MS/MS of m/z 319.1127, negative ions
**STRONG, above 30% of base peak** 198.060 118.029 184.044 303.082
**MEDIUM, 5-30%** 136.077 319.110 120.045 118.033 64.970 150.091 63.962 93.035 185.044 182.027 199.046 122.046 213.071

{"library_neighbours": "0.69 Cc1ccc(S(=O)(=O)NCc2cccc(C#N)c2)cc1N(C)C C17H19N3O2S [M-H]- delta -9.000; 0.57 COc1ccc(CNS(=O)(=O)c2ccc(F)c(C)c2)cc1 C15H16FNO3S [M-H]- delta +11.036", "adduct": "[M-H]-", "neutral_mass": "320.1195", "formula": "C16H20N2O3S", "fragments": "198.060 C9H12NO2S-, 184.044 C8H10NO2S-, 120.045 C7H6NO-", "rdbe": "8", "smiles": "Cc1ccc(S(=O)(=O)NCc2ccc(O)cc2)cc1N(C)C", "instrument": "Bruker timsTOF Pro 2", "collision_energy": "40 eV", "ccs": "180.2"}
